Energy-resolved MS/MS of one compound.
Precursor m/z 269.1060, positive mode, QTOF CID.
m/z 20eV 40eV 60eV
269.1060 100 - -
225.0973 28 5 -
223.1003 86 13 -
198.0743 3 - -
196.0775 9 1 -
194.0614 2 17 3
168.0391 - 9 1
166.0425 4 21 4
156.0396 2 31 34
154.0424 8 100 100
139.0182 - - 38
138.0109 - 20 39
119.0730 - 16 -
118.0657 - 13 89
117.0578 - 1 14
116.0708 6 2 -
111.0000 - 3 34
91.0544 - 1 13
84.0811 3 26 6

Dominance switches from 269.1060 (C13H18ClN2O2+) to 154.0424 (C8H9ClN+) across the collision energy range.
Adduct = [M+H]+
Fragments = 223.1003 C12H16ClN2+, 166.0425 C9H9ClN+, 154.0424 C8H9ClN+, 138.0109 C7H5ClN+, 119.0730 C8H9N+, 118.0657 C8H8N+, 117.0578 C8H7N+, 111.0000 C6H4Cl+
Formula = C13H17ClN2O2
Smiles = C(C)(C(=O)O)N1CCN(c2ccc(Cl)cc2)CC1
